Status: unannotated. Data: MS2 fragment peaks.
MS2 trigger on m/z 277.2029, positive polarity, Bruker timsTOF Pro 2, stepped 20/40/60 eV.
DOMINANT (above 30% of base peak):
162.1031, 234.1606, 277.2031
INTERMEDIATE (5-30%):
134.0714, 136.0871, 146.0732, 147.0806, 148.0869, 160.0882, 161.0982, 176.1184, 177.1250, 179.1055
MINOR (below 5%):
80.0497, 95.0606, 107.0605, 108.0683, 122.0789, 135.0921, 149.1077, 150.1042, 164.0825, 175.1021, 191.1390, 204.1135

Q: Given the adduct [M+H]+, what is the neutral mass? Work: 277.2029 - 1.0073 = 276.1956 Da.
Exam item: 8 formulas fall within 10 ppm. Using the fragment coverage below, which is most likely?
C12H25FN4O2 -1.9 ppm, 9%
C15H24N4O +2.2 ppm, 89%
C8H21FN10 +7.8 ppm, 25%
C12H28N4OS -10.0 ppm, 5%
On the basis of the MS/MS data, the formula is C15H24N4O (+2.2 ppm; 6 rings and double bonds).
Taking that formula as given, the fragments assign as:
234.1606 C13H20N3O+, loss of C2H5N
179.1055 C9H13N3O+, loss of C6H12N
176.1184 C10H14N3+, loss of C5H11NO
162.1031 C9H12N3+, loss of C6H13NO
160.0882 C9H10N3+, loss of C6H15NO
148.0869 C8H10N3+, loss of C7H15NO
146.0732 C8H8N3+, loss of C7H17NO
136.0871 C7H10N3+, loss of C8H15NO
134.0714 C7H8N3+, loss of C8H17NO
Assign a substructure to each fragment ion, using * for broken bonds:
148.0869 *c1ncnc2c1CN(C)CC2
146.0732 *c1ncnc2c1CN(C)CC2
136.0871 *c1ncnc2c1CN(*)CC2
134.0714 *c1ncnc2c1CN(*)CC2
With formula C15H24N4O, the structure that explains the spectrum is CC1CN(c2ncnc3c2CN(C)CC3)CC(C)(C)O1.
Configuration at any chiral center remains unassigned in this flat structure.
